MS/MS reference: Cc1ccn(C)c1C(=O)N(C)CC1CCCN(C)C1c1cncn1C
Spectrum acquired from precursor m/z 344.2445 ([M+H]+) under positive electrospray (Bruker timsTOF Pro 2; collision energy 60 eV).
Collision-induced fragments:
below 5%: [95.0618 108.0818 135.0923]
5-30%: [77.0397 83.0616 94.0662]
above 30% of base peak: [110.0972 122.0607]
CCS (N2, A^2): 261.6
